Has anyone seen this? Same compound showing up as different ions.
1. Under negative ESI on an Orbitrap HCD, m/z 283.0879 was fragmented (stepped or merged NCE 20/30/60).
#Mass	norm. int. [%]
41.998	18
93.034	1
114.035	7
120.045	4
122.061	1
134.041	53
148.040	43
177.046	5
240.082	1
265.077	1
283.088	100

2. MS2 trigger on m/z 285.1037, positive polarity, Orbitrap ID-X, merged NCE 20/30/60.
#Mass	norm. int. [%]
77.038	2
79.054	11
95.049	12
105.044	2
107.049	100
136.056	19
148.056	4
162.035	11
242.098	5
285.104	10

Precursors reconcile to 284.0952 from 283.0879 as [M-H]-, 284.0964 from 285.1037 as [M+H]+.
1. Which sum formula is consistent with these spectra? C16H13FN2O2
2. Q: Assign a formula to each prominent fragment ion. from the [M+H]+ precursor, 162.035 C9H5FNO+; 136.056 C8H7FN+; 107.049 C7H7O+; 95.049 C6H7O+; 79.054 C6H7+
3. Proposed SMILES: O=C(NCc1cccc(O)c1)c1cc2cc(F)ccc2[nH]1
